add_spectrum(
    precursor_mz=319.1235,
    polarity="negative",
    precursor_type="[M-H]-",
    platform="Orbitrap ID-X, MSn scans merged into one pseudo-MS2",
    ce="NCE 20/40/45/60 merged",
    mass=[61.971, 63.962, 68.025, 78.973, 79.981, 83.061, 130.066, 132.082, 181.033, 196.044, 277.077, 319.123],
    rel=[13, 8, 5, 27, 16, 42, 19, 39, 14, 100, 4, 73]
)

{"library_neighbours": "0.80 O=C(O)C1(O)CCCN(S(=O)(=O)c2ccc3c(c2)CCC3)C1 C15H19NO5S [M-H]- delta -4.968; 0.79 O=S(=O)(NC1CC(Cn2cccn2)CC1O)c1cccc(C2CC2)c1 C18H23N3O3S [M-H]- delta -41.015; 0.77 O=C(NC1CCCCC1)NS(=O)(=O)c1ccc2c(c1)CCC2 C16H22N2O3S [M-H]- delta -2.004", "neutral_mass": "320.1307", "candidate_formulas": "C15H20N4O2S (+0.2 ppm), C14H22ClFN2O3 (+1.5 ppm), C10H15F3N8O (-4.1 ppm), C12H18F6N2O (-4.9 ppm); 24 CHNOPSFCl formulas within 5 ppm", "formula": "C15H20N4O2S", "neutral_losses": "C3H6 (propene) to 277.077", "smiles": "CC(C)n1ncnc1CNS(=O)(=O)c1ccc2c(c1)CCC2"}
